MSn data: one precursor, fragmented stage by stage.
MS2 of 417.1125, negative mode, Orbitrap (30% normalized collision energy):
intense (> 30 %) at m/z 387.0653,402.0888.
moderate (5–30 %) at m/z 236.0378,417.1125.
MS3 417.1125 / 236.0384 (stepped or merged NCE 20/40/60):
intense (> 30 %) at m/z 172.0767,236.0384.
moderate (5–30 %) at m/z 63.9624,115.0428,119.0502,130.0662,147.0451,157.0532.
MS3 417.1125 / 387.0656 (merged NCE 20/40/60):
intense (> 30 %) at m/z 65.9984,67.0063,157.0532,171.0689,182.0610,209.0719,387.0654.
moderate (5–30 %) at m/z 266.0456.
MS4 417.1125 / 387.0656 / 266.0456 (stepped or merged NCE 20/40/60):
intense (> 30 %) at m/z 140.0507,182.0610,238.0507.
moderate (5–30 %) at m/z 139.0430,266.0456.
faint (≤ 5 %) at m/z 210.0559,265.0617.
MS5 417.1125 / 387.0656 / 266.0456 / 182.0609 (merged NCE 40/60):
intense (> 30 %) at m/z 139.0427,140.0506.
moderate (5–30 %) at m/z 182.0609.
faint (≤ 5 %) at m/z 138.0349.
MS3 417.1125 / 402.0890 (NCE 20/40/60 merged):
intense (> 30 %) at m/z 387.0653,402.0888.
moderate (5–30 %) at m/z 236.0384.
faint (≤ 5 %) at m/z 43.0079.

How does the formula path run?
C20H21N2O6S-, minus C9H11NO3 gives C11H10NO3S-
C20H21N2O6S-, minus C2H6 gives C18H15N2O6S-
C20H21N2O6S-, minus CH3 gives C19H18N2O6S-
How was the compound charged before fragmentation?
[M-H]-
Q: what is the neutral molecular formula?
C20H22N2O6S
Structure, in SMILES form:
COc1cc(NS(=O)(=O)c2ccc(-c3c(C)noc3C)cc2)cc(OC)c1OC
Proper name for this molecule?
4-(3,5-DIMETHYL-1,2-OXAZOL-4-YL)-N-(3,4,5-TRIMETHOXYPHENYL)BENZENE-1-SULFONAMIDE
